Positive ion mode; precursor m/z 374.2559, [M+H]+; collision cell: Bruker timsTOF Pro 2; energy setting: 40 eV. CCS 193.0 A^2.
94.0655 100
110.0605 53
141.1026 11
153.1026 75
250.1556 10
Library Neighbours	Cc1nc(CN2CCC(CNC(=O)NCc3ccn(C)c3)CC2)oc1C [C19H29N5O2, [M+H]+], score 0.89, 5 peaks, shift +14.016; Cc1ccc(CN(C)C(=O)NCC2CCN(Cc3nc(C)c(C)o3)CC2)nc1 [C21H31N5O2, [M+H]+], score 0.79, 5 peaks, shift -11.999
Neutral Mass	373.2478
Formula	C20H31N5O2
Smiles	Cc1nc(CN2CCC(CNC(=O)N(C)Cc3cccn3C)CC2)oc1C
